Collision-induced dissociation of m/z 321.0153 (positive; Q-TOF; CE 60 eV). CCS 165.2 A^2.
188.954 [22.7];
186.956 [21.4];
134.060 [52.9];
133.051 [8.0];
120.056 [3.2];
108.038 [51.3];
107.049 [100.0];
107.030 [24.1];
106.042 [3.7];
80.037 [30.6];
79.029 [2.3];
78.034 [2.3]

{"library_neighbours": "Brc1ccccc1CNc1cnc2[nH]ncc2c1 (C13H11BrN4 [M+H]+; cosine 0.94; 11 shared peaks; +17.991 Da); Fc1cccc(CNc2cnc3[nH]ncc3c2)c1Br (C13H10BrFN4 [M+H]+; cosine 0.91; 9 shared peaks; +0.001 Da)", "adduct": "[M+H]+", "neutral_mass": "320.0073", "formula": "C13H10BrFN4", "fragments": "186.956 C7H5BrF+; 134.060 C6H6N4+; 133.051 C6H5N4+; 120.056 C6H6N3+; 108.038 C7H5F+; 107.030 C7H4F+", "smiles": "Fc1c(Br)cccc1CNc1cnc2[nH]ncc2c1"}
